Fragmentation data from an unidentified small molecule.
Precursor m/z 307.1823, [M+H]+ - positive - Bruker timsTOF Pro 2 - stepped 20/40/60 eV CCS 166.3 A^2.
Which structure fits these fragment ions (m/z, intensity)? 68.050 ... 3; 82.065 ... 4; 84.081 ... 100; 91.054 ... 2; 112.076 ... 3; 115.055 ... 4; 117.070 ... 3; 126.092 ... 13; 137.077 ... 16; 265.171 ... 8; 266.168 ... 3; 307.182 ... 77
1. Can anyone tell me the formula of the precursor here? C17H24FN2O2+
2. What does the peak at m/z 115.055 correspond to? C9H7+
3. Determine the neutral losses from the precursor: C2H2O (ketene) to 265.171
4. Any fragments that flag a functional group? 91.054 = benzyl/tropylium
5. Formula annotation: C17H23FN2O2
6. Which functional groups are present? amide; benzene ring; pyrrolidine; aryl fluoride
7. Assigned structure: C1CN(C(C)=O)CC1(C)C(=O)NCCc1ccc(F)cc1C
8. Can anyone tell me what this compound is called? 1-acetyl-N-[2-(4-fluoro-2-methylphenyl)ethyl]-3-methylpyrrolidine-3-carboxamide
